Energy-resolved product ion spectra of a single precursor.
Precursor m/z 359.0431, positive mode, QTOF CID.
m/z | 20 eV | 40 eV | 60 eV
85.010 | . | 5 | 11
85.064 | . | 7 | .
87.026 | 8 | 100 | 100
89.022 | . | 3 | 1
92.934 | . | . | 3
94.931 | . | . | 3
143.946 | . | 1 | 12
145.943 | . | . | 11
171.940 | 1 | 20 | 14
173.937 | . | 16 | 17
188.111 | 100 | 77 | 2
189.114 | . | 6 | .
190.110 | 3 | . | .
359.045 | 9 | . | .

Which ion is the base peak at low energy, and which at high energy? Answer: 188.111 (C9H18NOS+) and 87.026 (C4H7S+), respectively.
adduct	[M+H]+
formula	C14H19BrN2O2S
smiles	O=C(c1cc(Br)c[nH]1)N(CC1CCCO1)C1CCSC1
